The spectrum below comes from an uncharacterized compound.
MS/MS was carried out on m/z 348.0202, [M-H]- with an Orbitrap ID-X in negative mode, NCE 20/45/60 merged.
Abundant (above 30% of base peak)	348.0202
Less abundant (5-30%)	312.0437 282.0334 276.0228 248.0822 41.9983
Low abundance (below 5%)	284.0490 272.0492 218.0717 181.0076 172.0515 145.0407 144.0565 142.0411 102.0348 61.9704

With [M-H]- as the ion type, we get M = 348.0202 + 1.0073 = 349.0275.
Entry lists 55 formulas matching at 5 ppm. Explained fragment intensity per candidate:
C11H16ClF3NO2PS -1.5 ppm, 58%
C13H14ClFNO5P -2.1 ppm, 56%
C14H14Cl2FNO4 -2.6 ppm, 56%
C14H12N3O4PS -3.3 ppm, 67%
C15H12ClN3O3S -3.8 ppm, 91%
With C15H12ClN3O3S, the peak at m/z 312.0437 becomes C15H10N3O3S-; with C14H12N3O4PS it stays unassigned.
Most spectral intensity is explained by C15H12ClN3O3S; it sits at -3.8 ppm with RDBE 11.
Diagnostic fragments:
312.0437 C15H10N3O3S-, loss of hydrogen chloride (ClH)
284.0490 C14H10N3O2S-, loss of CHClO
282.0334 C14H8N3O2S-, loss of CH3ClO
276.0228 C15H6N3OS-, loss of ClH5O2
248.0822 C15H10N3O-, loss of ClHO2S
172.0515 C9H6N3O-, loss of C6H5ClO2S
142.0411 C8H4N3-, loss of C7H7ClO3S
61.9704 NOS-, loss of C15H11ClN2O2
41.9983 CNO-, loss of C14H11ClN2O2S; cyanate
So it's O=C(CCl)Nc1cccc(NC2=NS(=O)(=O)c3ccccc32)c1, which fits C15H12ClN3O3S.
Positional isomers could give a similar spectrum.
